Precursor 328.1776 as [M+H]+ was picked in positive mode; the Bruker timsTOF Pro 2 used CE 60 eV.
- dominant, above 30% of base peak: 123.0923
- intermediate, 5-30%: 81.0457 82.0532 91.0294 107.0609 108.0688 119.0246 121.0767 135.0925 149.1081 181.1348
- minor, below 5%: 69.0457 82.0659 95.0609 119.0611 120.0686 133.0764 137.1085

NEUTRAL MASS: 327.1695
PRECURSOR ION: C17H22N5O2+
FORMULA: C17H21N5O2
GROUPS: amide, methoxy, nitrile, imidazole
SMILES: COCCn1ccnc1C1N(C(=O)c2ccc(C#N)[nH]2)CC1(C)C
